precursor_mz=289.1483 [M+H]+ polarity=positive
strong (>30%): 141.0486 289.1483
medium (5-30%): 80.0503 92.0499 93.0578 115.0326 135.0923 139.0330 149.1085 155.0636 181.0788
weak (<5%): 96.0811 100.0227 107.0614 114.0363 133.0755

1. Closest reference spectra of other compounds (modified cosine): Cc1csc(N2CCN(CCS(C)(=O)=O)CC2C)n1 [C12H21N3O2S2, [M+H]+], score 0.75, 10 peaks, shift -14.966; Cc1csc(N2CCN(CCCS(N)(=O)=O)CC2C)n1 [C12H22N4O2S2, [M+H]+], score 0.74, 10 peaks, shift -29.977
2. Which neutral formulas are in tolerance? C15H20N4S (+0.5 ppm), C14H22ClFN2O (+1.9 ppm), C12H21FN4OS (-3.4 ppm), C17H21ClN2 (+5.9 ppm), C11H22F2O6 (+8.9 ppm); 20 CHNOPSFCl formulas within 10 ppm
3. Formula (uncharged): C15H20N4S
4. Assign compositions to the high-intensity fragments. 155.0636 C7H11N2S+; 141.0486 C6H9N2S+; 92.0499 C6H6N+
5. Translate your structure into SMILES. Cc1csc(N2CCN(Cc3ccccn3)CC2C)n1
6. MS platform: Bruker timsTOF Pro 2
7. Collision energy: stepped 20/40/60 eV
8. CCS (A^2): 168.1
